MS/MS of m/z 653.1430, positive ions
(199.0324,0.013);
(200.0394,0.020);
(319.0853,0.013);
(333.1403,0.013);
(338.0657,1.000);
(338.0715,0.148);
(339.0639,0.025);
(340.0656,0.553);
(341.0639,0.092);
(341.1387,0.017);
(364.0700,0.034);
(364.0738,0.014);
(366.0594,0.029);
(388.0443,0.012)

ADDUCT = [2M+Na]+
NEUTRAL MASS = 315.0775
FORMULA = C16H14ClN3O2
GROUPS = nitrile; benzene ring; pyridine; aryl chloride
NAME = 6-{[(9-chloro-3,4-dihydro-2H-1,5-benzodioxepin-7-yl)methyl]amino}pyridine-3-carbonitrile
SMILES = N#Cc1ccc(NCc2cc(Cl)c3c(c2)OCCCO3)nc1
INSTRUMENT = Bruker timsTOF Pro 2
COLLISION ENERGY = 20/40/60 eV combined
CCS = 247.2
